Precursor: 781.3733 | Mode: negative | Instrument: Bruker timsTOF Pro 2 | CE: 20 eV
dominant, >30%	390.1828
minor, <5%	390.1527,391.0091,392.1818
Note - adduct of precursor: [2M-H]-. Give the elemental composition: C23H25N3O3. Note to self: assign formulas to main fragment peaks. 390.1828 C23H24N3O3-.
